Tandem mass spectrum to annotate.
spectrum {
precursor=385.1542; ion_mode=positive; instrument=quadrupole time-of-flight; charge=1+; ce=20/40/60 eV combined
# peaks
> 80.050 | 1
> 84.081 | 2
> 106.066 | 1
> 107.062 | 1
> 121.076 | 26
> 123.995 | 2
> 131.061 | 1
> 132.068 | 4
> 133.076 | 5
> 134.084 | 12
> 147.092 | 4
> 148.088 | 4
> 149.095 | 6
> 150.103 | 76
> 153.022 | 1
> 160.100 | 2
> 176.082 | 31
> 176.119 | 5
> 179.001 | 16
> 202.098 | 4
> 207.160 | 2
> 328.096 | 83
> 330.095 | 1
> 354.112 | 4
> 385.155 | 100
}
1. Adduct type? [M+H]+
2. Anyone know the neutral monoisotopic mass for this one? 384.1465
3. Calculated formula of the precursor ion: C19H22ClN6O+
4. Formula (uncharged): C19H21ClN6O
5. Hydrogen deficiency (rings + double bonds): 12
6. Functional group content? amide, tertiary amine, aniline nitrogen, benzene ring, pyridine, piperazine, pyrazole
7. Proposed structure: CN1CCN(c2cc(CNC(=O)c3n[nH]c4ccc(Cl)cc34)ccn2)CC1
